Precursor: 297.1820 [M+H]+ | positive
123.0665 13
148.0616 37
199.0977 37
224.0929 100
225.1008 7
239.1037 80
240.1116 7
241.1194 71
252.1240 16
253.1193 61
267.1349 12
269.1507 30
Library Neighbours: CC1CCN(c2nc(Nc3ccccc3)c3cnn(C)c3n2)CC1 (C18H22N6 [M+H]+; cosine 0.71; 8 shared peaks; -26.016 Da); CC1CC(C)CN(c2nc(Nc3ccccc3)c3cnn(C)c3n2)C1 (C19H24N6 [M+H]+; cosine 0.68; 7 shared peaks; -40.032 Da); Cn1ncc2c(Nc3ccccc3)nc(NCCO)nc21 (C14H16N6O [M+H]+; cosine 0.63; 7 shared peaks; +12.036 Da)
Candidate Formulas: C16H20N6 (-0.7 ppm), C18H23F3 (-1.6 ppm), C15H30ClFS (+2.2 ppm), C14H29ClO4 (-2.4 ppm), C13H26F2N2OS (+4.5 ppm); 11 CHNOPSFCl formulas within 5 ppm
Formula: C16H20N6
Neutral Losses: C4H11N (diethylamine) to 224.0929
Smiles: c1ccccc1Nc1nc(N(CC)CC)nc2c1cnn2C
Instrument: Orbitrap ID-X
Collision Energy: NCE 60%
